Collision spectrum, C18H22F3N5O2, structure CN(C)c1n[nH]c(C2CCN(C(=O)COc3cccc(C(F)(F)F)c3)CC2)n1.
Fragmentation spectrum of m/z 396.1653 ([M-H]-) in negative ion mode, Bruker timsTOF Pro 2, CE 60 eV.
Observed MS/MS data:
121.0094 7
137.0827 3
141.0152 7
150.0906 2
160.0373 3
161.0220 100
178.1094 14
179.1176 25
192.1253 4
194.1415 24
Ion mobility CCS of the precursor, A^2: 197.1
